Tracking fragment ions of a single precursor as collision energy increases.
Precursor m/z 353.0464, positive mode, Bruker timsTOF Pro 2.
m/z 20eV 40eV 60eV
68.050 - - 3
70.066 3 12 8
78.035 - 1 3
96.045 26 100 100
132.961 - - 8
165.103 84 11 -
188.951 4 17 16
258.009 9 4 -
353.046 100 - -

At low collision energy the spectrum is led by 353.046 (C16H15Cl2N2O3+); at high energy, 96.045 (C5H6NO+) takes over.
Adduct: [M+H]+
Key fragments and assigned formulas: 188.951 C7H3Cl2O2+; 165.103 C9H13N2O+; 96.045 C5H6NO+; 70.066 C4H8N+
Top-ranked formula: C16H14Cl2N2O3
What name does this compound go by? 3,5-dichloro-2-[3-(pyridin-3-yloxy)pyrrolidine-1-carbonyl]phenol
Structure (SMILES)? O=C(c1c(O)cc(Cl)cc1Cl)N1CCC(Oc2cccnc2)C1
